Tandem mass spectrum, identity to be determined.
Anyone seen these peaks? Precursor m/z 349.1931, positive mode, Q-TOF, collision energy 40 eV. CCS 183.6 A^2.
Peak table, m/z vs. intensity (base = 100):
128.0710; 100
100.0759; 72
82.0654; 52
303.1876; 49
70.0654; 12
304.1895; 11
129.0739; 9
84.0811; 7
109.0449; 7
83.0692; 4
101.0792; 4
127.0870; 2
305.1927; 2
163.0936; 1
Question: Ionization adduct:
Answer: [M+H]+
Question: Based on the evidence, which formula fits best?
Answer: C19H25FN2O3
Question: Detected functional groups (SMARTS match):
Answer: carboxylic acid; amide; tertiary amine; benzene ring; pyrrolidine; aryl fluoride
Question: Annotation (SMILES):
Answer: N(CC1(c2ccc(F)cc2)CCCC1)C(=O)CN1CCCC1C(=O)O
Question: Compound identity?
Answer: (2R)-1-[({[1-(4-fluorophenyl)cyclopentyl]methyl}carbamoyl)methyl]pyrrolidine-2-carboxylic acid
